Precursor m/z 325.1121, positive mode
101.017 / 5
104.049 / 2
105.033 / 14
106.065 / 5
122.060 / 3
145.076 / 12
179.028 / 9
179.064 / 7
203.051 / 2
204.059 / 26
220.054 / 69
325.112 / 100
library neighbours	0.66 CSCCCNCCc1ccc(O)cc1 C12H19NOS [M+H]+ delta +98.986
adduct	[M+H]+
formula	C17H16N4OS
precursor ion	C17H17N4OS+
fragments	220.054 C10H10N3OS+; 204.059 C10H10N3S+; 105.033 C7H5O+
diagnostic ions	105.033 = benzoyl
smiles	O=C(NC(=S)NC1=NN(c2ccccc2)CC1)c1ccccc1
instrument	Orbitrap ID-X
collision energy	NCE 15%
